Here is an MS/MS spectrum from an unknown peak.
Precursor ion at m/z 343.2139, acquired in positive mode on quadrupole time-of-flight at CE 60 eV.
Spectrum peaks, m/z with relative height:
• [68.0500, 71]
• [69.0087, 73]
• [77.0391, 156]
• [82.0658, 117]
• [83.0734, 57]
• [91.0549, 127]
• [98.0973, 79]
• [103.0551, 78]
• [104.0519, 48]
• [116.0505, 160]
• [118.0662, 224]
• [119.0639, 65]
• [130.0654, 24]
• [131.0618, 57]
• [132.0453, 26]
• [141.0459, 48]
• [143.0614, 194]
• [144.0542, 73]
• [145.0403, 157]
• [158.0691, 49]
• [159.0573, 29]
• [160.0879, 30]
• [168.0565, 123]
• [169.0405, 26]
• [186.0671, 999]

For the [M+H]+ case the neutral comes to 343.2139 - 1.0073 = 342.2066 Da.
Accurate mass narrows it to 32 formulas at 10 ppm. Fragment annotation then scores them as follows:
C19H26N4O2 +3.1 ppm, 92%
C9H24F2N10O2 +4.2 ppm, 51%
C11H30N6O4S +5.0 ppm, 49%
C14H26F4N4O +6.9 ppm, 48%
C12H23FN10O +7.6 ppm, 47%
Most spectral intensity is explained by C19H26N4O2; it sits at +3.1 ppm with RDBE 9.
My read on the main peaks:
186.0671 C10H8N3O+, loss of C9H19NO
168.0565 C10H6N3+, loss of C9H21NO2
143.0614 C9H7N2+, loss of C10H20N2O2
98.0973 C6H12N+, loss of C13H15N3O2
83.0734 C5H9N+, loss of C14H18N3O2
82.0658 C5H8N+, loss of C14H19N3O2
77.0391 C6H5+, loss of C13H22N4O2; phenyl
69.0087 C2HN2O+, loss of C17H26N2O
68.0500 C4H6N+, loss of C15H21N3O2
Give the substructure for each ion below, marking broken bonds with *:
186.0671 *C(=O)Nc1cc(-c2ccccc2)nn1*
143.0614 *c1cc(-c2ccccc2)nn1*
98.0973 *C(CN(*)C)C1CC1
77.0391 *c1ccccc1
Structure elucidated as O=C(Nc1cc(-c2ccccc2)nn1C(C)C)N(C)CC(O)C1CC1; its formula is C19H26N4O2.
